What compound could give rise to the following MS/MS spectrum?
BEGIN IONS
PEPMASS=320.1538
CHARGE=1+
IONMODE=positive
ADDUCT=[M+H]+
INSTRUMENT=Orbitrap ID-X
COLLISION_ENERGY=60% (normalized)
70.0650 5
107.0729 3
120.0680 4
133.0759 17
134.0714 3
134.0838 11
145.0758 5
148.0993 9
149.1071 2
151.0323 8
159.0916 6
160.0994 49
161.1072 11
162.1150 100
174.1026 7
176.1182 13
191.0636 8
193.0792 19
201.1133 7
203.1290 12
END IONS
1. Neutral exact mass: 319.1467
2. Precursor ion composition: C15H22N5OS+
3. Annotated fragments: 162.1150 C10H14N2+; 160.0994 C10H12N2+; 133.0759 C8H9N2+
4. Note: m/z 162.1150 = C10H14N2+
5. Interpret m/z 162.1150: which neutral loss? C5H8N3OS
6. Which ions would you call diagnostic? 70.0650 = pyrrolinium (proline/pyrrolidine immonium)
7. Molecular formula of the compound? C15H21N5OS
8. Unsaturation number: 8
9. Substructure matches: methoxy; pyridine; pyrrolidine
10. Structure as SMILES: COC(C)c1nsc(NCc2ccnc(N3CCCC3)c2)n1
